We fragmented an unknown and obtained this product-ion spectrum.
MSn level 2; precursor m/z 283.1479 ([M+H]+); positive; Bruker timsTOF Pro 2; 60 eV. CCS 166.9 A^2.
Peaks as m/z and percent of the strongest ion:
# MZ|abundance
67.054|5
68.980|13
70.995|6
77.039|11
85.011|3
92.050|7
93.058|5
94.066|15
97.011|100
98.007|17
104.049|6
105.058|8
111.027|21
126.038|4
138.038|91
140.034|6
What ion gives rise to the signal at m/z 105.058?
C7H7N+
Give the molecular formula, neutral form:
C14H22N2O2S
Sum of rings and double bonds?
5
Write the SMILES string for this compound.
COC(=O)C(NCc1nc2c(s1)CCC2)C(C)(C)C
